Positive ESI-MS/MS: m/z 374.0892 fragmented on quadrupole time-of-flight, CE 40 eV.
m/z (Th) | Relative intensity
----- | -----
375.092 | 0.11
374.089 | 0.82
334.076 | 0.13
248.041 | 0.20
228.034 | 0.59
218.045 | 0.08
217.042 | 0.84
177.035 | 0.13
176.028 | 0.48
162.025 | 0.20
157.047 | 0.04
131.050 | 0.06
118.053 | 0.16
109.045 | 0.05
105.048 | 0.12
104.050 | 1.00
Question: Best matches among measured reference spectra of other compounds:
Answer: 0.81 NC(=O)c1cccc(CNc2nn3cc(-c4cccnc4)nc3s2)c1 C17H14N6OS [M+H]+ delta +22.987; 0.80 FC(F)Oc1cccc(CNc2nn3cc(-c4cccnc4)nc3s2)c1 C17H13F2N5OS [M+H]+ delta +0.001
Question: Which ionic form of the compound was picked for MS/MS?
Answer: [M+H]+
Question: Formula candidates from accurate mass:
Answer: C14H14F3N5O2S (-0.3 ppm), C17H13F2N5OS (+2.8 ppm), C11H15F4N5O3S (-3.3 ppm), C13H16ClN5O6 (+8.1 ppm), C24H11N3O2 (-8.6 ppm); 137 CHNOPSFCl formulas within 10 ppm
Question: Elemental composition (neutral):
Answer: C17H13F2N5OS
Question: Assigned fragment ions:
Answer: 334.076 C17H12N5OS+, 228.034 C10H6N5S+, 157.047 C8H7F2O+, 109.045 C7H6F+, 104.050 C7H6N+
Question: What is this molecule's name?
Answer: N-{[2-(difluoromethoxy)phenyl]methyl}-6-(pyridin-3-yl)imidazo[2,1-b][1,3,4]thiadiazol-2-amine
Question: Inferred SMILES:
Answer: FC(F)Oc1ccccc1CNc1nn2cc(-c3cccnc3)nc2s1
